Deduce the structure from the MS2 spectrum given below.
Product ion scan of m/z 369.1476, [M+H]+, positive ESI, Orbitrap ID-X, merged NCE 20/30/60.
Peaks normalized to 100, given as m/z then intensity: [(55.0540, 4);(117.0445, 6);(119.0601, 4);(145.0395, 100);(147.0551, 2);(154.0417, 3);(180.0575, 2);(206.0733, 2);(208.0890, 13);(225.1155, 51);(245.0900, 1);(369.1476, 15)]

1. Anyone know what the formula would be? C20H21ClN4O
2. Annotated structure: Cc1ccc(Cl)cc1N1CCC(CNC(=O)c2c[nH]c3ncccc23)C1
